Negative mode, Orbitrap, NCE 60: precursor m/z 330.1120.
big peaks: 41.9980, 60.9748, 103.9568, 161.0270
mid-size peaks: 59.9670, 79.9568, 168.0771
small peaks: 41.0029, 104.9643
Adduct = [M-H]-
Formula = C13H21N3O5S
Fragments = 168.0771 C7H10N3O2-; 161.0270 C6H9O3S-; 103.9568 C2O3S-; 79.9568 O3S-; 60.9748 CHOS-; 59.9670 COS-; 41.9980 CNO-
Diagnostic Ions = 41.9980 = cyanate
Groups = amide, sulfone, piperidine
Smiles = CC(C)(C)S(=O)(=O)CC(=O)N1CCCC(c2n[nH]c(=O)o2)C1
